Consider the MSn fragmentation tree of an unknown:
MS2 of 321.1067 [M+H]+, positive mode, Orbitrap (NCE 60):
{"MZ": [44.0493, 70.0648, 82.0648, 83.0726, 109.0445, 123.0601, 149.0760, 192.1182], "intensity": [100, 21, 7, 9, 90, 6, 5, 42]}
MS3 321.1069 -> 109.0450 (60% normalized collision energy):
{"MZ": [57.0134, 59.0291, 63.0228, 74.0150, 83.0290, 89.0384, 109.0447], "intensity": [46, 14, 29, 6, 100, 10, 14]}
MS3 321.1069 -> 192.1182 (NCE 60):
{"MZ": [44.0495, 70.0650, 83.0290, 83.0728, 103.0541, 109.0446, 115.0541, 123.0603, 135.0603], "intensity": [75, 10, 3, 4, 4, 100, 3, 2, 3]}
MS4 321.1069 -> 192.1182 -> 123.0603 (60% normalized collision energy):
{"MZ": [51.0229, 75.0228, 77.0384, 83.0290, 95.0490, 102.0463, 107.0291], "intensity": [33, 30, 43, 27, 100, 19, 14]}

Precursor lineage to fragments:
C16H18FN2O2S+ -(C9H12N2O2S)-> C7H6F+
C16H18FN2O2S+ -(C4H3NO2S)-> C12H15FN+ -(C4H7N)-> C8H8F+
1. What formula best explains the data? C16H17FN2O2S
2. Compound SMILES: O=C(O)c1csc(CN2CCCC2Cc2ccc(F)cc2)n1
